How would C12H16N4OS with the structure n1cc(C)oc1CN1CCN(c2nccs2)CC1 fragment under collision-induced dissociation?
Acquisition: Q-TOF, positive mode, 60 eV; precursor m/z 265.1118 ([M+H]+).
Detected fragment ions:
+++ >30%: 100.0220 / 101.0177 [C3H5N2S+] / 127.0326 [C5H7N2S+] / 153.0482 [C7H9N2S+]
++ 5-30%: 80.0499 [C5H6N+] / 81.0454 [C4H5N2+] / 82.0655 [C5H8N+] / 83.9907 [C3H2NS+] / 86.0062 [C3H4NS+] / 96.0448 [C5H6NO+] / 111.0016 [C4H3N2S+] / 113.0170 [C4H5N2S+] / 125.0172 [C5H5N2S+] / 138.0251 [C6H6N2S+] / 139.0324 [C6H7N2S+] / 152.0279 [C6H6N3S+]
Ion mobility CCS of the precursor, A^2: 160.2
